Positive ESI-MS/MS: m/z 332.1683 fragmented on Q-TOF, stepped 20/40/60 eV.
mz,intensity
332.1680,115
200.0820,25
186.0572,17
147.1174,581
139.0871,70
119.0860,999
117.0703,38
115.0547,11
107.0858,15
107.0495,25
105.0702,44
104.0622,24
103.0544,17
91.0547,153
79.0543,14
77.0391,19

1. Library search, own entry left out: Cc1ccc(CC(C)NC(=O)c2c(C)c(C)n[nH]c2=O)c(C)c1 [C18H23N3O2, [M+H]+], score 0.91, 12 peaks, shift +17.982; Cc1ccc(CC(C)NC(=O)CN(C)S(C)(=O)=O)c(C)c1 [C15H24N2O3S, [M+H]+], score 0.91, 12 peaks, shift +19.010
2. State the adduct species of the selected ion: [M+H]+
3. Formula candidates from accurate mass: C19H25NO2S (+1.3 ppm), C14H25F4NOS (+5.2 ppm), C11H21F4N5O2 (-6.4 ppm), C12H26FNO8 (-9.7 ppm), C11H26FN3O5S (+10.0 ppm); 40 CHNOPSFCl formulas within 10 ppm
4. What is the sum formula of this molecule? C19H25NO2S
5. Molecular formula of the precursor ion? C19H26NO2S+
6. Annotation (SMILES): Cc1ccc(CC(C)NCc2ccc(S(C)(=O)=O)cc2)c(C)c1
